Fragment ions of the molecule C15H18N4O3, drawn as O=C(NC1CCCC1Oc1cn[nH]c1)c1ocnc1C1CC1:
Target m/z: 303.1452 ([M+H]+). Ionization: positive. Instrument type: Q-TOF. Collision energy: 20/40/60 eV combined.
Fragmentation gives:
over 30%: 136.040 [C7H6NO2+]; 219.113 [C12H15N2O2+]; 108.045 [C6H6NO+]
5 to 30%: 303.146 [C15H19N4O3+]; 80.050 [C5H6N+]; 153.067 [C7H9N2O2+]; 81.034 [C5H5O+]
up to 5%: 109.029 [C6H5O2+]; 191.118 [C11H15N2O+]; 85.040 [C3H5N2O+]
